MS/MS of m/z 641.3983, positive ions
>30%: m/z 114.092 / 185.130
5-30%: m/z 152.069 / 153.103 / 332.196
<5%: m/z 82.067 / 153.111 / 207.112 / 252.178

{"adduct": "[2M+Na]+", "formula": "C16H27N3O3", "smiles": "CNC(=O)C1(COC)CCCN1Cc1cc(C(C)(C)C)on1", "instrument": "Bruker timsTOF Pro 2", "collision_energy": "60 eV", "ccs": "253.5"}
